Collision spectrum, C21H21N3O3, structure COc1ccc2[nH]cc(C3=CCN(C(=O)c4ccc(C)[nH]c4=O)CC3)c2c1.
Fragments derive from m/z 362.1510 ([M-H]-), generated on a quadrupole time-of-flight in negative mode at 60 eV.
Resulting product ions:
mz,intensity
131.0378,100
183.0683,54
211.0895,35
182.0613,21
108.0457,21
133.0407,11
183.0561,8
184.0675,8
210.0789,5
Collision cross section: 190.1
